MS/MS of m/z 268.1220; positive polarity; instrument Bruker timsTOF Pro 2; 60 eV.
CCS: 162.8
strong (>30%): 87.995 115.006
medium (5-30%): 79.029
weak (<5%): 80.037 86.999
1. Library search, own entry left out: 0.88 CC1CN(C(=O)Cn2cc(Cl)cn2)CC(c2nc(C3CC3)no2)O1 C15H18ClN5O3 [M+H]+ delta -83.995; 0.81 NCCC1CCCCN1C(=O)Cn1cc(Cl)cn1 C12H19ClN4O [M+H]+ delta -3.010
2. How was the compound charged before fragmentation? [M+H]+
3. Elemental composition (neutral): C13H18ClN3O
4. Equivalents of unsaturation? 6
5. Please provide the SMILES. O=C(Cn1cc(Cl)cn1)N(C1CCCC1)C1CC1
6. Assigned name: 2-(4-chloro-1H-pyrazol-1-yl)-N-cyclopentyl-N-cyclopropylacetamide
